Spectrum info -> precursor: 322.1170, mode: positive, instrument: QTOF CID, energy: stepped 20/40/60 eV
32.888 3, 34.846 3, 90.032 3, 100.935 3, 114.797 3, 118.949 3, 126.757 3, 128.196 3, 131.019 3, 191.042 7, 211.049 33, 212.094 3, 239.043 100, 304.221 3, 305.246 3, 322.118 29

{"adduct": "[M+H-NH3]+", "candidate_formulas": "C16H17F3N4O (+2.4 ppm), C11H18N10OS (-6.8 ppm), C9H22F3N4O4P (+9.5 ppm); 56 CHNOPSFCl formulas within 10 ppm", "formula": "C16H17F3N4O", "fragments": "239.043 C11H6F3N2O+, 212.094 C13H12N2O+, 211.049 C10H6F3N2+", "groups": "amide, primary amine, benzene ring, piperidine, pyrazole, trifluoromethyl", "smiles": "NC1CCCN(C(=O)c2cccc(-n3nccc3C(F)(F)F)c2)C1"}
